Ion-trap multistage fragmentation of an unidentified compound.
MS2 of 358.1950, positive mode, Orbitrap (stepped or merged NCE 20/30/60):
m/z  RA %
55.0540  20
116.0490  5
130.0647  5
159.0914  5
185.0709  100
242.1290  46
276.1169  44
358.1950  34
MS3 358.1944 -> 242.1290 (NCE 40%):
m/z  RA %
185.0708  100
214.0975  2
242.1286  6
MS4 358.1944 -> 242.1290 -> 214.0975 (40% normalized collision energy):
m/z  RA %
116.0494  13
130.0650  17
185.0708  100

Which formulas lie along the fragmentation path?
C20H28N3OS+ -(C6H12S)-> C14H16N3O+ -(C2H4)-> C12H12N3O+
Q: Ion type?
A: [M+H]+
Q: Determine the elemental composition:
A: C20H27N3OS
Q: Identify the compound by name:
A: N-[3-(CYCLOHEXYLSULFANYL)PROPYL]-3-METHYL-1-PHENYL-1H-PYRAZOLE-5-CARBOXAMIDE
Q: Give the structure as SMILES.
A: n1(-c2ccccc2)nc(C)cc1C(=O)NCCCSC1CCCCC1
